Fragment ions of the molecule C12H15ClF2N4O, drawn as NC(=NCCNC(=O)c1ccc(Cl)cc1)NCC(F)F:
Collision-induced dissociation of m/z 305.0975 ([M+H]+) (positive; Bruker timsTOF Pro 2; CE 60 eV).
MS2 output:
dominant (30-100%) | 111.0006; 138.9955
intermediate (5-30%) | 75.0236
minor (0-5%) | 107.0423; 182.0379
CCS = 171.6
